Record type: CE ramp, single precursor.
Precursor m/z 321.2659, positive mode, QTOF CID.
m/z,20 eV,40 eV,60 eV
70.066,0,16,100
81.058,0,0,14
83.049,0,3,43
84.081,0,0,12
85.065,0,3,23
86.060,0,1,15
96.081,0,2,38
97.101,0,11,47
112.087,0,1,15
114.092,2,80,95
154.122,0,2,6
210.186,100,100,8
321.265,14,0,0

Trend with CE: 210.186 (C13H24NO+) dominant early, 70.066 (C4H8N+) dominant late.
adduct	[M+H]+
fragments	210.186 C13H24NO+, 114.092 C6H12NO+, 112.087 C5H10N3+, 97.101 C7H13+, 96.081 C6H10N+, 85.065 C5H9O+, 84.081 C5H10N+, 83.049 C5H7O+
formula	C18H32N4O
smiles	C1(CN(Cc2nnc(CC)n2C)C2CCC(C)CC2)CCCO1
name	N-[(5-ethyl-4-methyl-4H-1,2,4-triazol-3-yl)methyl]-4-methyl-N-[(oxolan-2-yl)methyl]cyclohexan-1-amine
